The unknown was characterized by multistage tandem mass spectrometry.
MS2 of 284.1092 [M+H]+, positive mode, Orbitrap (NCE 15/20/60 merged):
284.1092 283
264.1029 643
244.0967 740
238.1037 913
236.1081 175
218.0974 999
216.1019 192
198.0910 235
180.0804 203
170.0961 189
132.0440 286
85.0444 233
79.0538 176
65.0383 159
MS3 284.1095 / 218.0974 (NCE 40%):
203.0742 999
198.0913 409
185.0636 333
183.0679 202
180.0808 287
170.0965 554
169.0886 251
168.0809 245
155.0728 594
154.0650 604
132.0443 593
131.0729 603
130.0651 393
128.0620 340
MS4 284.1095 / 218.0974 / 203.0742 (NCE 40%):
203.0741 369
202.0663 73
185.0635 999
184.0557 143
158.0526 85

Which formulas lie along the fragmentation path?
C14H16F2NO3+, minus CH3FO2 gives C13H13FNO+, minus CH3 gives C12H10FNO+
formula: C14H15F2NO3
smiles: C1CC1(C(=O)Nc1cccc(CC(=O)O)c1)C(C)(F)F
